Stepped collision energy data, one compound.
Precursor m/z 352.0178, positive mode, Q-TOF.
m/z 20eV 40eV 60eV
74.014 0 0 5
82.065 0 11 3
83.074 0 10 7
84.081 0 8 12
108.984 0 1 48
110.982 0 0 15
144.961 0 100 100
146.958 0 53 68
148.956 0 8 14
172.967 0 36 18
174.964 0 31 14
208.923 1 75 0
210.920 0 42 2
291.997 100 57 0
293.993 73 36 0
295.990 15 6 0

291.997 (C11H12Cl2NO2S+) dominates at low energy and 144.961 (C6H3Cl2+) at high energy.
Adduct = [M+H]+
Fragments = 291.997 C11H12Cl2NO2S+; 208.923 C6H3Cl2O2S+; 144.961 C6H3Cl2+; 108.984 C6H2Cl+; 84.081 C5H10N+; 82.065 C5H8N+
Formula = C13H15Cl2NO4S
Smiles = COC(=O)C1CCCCN1S(=O)(=O)c1cc(Cl)ccc1Cl
